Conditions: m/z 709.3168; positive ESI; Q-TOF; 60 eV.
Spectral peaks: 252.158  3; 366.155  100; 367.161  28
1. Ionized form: [2M+Na]+
2. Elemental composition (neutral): C17H21N5O3
3. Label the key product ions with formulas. 366.155 C17H21N5NaO3+
